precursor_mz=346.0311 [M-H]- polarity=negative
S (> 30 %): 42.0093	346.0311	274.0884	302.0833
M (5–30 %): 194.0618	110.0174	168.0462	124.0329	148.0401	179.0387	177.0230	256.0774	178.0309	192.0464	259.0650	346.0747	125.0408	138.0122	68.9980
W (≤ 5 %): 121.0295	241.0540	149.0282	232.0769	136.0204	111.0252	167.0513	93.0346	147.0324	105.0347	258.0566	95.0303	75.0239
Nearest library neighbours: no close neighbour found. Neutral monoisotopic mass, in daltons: 347.0382. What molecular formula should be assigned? C14H14BrN5O. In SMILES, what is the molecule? c1(-c2ccc(CNc3nnnn3C)o2)ccc(Br)c(C)c1. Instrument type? Orbitrap ID-X, MSn scans merged into one pseudo-MS2. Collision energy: stepped or merged NCE 15/20/40/60.
